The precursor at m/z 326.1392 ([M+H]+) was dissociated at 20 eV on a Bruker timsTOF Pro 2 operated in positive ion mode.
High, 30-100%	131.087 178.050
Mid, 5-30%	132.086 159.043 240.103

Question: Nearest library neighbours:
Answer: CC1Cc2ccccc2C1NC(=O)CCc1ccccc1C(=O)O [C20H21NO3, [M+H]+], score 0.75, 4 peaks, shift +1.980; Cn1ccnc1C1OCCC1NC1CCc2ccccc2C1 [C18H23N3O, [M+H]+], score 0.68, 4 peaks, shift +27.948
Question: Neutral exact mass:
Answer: 325.1314
Question: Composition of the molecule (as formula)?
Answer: C19H19NO4
Question: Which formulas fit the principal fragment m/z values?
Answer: 178.050 C9H8NO3+, 159.043 C10H7O2+, 131.087 C10H11+
Question: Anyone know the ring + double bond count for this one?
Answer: 11
Question: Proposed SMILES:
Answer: O=C(O)c1ccc(CNC(=O)C2CCOC2c2ccccc2)cc1
